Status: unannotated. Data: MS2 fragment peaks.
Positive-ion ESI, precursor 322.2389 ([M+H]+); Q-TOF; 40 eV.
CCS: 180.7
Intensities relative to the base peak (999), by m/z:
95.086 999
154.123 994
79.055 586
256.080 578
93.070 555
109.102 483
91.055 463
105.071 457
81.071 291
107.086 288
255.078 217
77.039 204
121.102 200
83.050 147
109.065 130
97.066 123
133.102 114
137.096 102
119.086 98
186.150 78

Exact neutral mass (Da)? 321.2304. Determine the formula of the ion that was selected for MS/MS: C19H32NO3+. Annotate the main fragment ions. 154.123 C9H16NO+; 109.102 C8H13+; 95.086 C7H11+; 93.070 C7H9+; 79.055 C6H7+. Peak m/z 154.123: C9H16NO+. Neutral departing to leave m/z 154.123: C10H16O2. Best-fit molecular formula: C19H31NO3. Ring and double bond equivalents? 5. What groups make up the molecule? amide; alcohol. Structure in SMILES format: O=C(CC1CC2CCC1C2)NC(C1CC1)C1(CO)CCOCC1.
